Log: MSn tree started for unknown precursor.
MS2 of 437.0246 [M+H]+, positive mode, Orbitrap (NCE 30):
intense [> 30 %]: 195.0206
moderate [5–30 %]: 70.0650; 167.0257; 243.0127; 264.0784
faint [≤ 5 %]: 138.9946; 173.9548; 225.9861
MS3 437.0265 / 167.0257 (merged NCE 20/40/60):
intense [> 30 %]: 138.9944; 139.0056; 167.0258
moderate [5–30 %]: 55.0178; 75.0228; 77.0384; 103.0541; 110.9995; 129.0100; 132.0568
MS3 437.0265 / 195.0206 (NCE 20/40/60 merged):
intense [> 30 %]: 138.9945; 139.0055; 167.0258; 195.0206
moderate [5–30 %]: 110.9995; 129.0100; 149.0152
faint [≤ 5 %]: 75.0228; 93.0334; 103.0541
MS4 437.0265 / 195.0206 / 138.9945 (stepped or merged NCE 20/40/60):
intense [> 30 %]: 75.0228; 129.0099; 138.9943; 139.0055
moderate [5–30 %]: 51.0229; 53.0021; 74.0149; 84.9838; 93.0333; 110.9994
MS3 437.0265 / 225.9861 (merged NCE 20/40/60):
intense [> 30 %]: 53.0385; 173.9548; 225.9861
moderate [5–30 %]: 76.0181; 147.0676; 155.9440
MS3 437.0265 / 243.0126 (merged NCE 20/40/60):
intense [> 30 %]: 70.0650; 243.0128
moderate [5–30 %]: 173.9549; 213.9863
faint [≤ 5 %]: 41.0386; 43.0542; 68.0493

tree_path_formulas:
C19H19BrClN2O3+, minus C10H11BrN2O2 gives C9H8ClO+
C19H19BrClN2O3+, minus C9H11BrN2O gives C10H8ClO2+, minus C3H4O gives C7H4ClO+
C19H19BrClN2O3+, minus C10H10ClNO2 gives C9H9BrNO+
C19H19BrClN2O3+, minus C10H7ClO2 gives C9H12BrN2O+
1. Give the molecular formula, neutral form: C19H18BrClN2O3
2. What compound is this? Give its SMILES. c1cc(Cl)ccc1C(=O)CCC(=O)N1CCC(Oc2ccc(Br)cn2)C1
